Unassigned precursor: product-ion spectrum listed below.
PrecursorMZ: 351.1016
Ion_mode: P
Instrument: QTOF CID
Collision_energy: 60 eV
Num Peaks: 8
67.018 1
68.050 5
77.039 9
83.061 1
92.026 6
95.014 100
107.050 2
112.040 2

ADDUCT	[M+H]+
FORMULA	C16H18N2O5S
SMILES	COc1cccc(S(=O)(=O)N2CCN(C(=O)c3ccco3)CC2)c1
